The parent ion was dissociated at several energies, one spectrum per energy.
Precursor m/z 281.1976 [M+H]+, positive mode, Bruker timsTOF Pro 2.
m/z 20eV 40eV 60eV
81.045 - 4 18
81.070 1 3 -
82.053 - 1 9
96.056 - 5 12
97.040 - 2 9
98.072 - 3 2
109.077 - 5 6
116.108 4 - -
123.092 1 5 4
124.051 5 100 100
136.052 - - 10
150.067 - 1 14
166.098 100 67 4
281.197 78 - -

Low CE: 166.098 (C8H12N3O+) most intense. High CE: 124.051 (C5H6N3O+) most intense.
1. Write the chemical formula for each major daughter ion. 166.098 C8H12N3O+; 150.067 C7H8N3O+; 136.052 C6H6N3O+; 124.051 C5H6N3O+; 96.056 C4H6N3+; 81.045 C4H5N2+
2. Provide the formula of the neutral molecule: C14H24N4O2
3. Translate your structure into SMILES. CC(C)c1nn(C)cc1NC(=O)NC1CC(CCO)C1
